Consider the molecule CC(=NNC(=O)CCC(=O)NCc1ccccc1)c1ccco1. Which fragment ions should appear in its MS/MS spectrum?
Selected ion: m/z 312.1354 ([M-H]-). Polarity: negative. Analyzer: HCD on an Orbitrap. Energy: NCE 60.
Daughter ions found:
> 30 %: 95.0608 [C5H7N2-]	160.0758 [C10H10NO-]	188.0708 [C11H10NO2-]
5–30 %: 41.9980 [CNO-]	55.0184 [C3H3O-]	80.0262	82.0292 [C4H4NO-]	97.0163 [C4H3NO2-]	104.0499 [C7H6N-]	123.0557 [C6H7N2O-]	132.0446 [C8H6NO-]	160.0396 [C9H6NO2-]
≤ 5 %: 41.0028 [C2HO-]	93.0341 [C6H5O-]	96.0084 [C4H2NO2-]	121.0399 [C6H5N2O-]
